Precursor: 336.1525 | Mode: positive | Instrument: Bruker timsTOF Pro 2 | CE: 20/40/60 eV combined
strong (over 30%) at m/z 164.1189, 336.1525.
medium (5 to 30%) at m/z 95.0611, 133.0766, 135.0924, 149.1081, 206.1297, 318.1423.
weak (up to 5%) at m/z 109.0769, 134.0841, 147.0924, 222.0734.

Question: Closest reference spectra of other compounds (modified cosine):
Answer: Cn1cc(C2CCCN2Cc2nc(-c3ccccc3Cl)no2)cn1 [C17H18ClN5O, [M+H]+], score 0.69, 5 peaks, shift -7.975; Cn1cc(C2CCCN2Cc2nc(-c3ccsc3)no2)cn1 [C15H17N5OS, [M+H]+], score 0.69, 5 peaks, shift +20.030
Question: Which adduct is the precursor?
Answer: [M+H]+
Question: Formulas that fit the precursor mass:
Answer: C8H21F3N7O2P (+1.7 ppm), C17H19F2N3O2 (+2.1 ppm), C12H20ClF2N7 (+4.6 ppm); 45 CHNOPSFCl formulas within 10 ppm
Question: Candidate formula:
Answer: C17H19F2N3O2
Question: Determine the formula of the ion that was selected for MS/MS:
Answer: C17H20F2N3O2+
Question: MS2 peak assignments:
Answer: 318.1423 C17H18F2N3O+, 222.0734 C12H10F2NO+, 134.0841 C8H10N2+
Question: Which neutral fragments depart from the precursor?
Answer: H2O (water) to 318.1423
Question: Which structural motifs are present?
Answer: amide; benzene ring; piperidine; pyrazole; aryl fluoride
Question: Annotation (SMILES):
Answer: Cc1cc(C2CCCN(C(=O)COc3ccc(F)c(F)c3)C2)[nH]n1
